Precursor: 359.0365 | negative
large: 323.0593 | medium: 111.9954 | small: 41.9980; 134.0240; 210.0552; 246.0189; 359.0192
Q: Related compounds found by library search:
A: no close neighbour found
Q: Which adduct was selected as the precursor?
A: [M+Cl]-
Q: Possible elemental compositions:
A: C11H12F4N4OS (+0.9 ppm), C13H16ClF3N2S (-1.2 ppm), C18H13ClN2O2 (+1.7 ppm); 45 CHNOPSFCl formulas within 5 ppm
Q: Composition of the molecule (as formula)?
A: C18H13ClN2O2
Q: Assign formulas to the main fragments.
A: 323.0593 C18H12ClN2O2-; 111.9954 C5H3ClN-
Q: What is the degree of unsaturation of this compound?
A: 13
Q: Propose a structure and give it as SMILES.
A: O=C(Nc1ccc(Oc2ccccc2)cc1)c1ccnc(Cl)c1
Q: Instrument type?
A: Orbitrap ID-X
Q: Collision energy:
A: merged NCE 15/20/60
